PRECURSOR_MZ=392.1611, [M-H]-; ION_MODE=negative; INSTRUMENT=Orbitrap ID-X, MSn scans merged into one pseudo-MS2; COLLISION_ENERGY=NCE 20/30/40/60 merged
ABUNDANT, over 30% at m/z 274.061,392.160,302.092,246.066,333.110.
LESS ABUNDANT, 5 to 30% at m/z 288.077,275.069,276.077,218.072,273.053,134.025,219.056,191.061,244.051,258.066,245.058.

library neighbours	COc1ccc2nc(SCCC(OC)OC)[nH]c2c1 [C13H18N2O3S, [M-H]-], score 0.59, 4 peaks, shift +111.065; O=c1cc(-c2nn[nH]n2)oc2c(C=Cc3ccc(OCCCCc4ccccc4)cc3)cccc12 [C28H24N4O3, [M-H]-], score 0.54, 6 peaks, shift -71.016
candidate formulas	C22H23N3O4 (-1.2 ppm), C12H27ClF3N7S (-1.4 ppm), C17H32ClN3OS2 (+2.1 ppm), C15H29ClN5O3P (-3.2 ppm), C15H28FN5O2S2 (+3.9 ppm); 48 CHNOPSFCl formulas within 5 ppm
formula	C22H23N3O4
fragments	302.092 C18H12N3O2-; 274.061 C16H8N3O2-; 246.066 C15H8N3O-
class	Diazanaphthalenes / Benzodiazines
smiles	C#Cc1cccc(Nc2ncnc3cc(OCCOC)c(OCCOC)cc23)c1
name	Erlotinib
